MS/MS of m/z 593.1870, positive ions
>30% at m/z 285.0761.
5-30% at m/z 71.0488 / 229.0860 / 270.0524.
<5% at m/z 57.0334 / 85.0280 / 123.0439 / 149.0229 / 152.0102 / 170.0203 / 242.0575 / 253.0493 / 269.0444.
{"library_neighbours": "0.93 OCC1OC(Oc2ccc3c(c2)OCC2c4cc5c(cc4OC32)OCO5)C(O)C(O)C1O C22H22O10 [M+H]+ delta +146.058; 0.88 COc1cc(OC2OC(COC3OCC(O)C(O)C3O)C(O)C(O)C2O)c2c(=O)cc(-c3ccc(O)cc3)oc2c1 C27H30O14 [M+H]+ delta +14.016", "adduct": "[M+H]+", "candidate_formulas": "C28H32O14 (+0.9 ppm), C21H38ClFN4O8S2 (-1.1 ppm), C40H29ClO3 (-1.3 ppm), C25H24F4N8O5 (-1.4 ppm), C20H35F2N4O10PS (+3.0 ppm); 416 CHNOPSFCl formulas within 5 ppm", "formula": "C28H32O14", "fragments": "285.0761 C16H13O5+; 270.0524 C15H10O5+; 253.0493 C15H9O4+; 85.0280 C4H5O2+; 71.0488 C4H7O+", "class": "Phenylpropanoids and polyketides > Isoflavonoids > Isoflavonoid O-glycosides", "smiles": "C1(C)OC(OCC2OC(Oc3cc(O)c4c(=O)c(-c5ccc(OC)cc5)coc4c3)C(O)C(O)C2O)C(O)C(O)C1O", "instrument": "Orbitrap ID-X", "collision_energy": "NCE 60"}
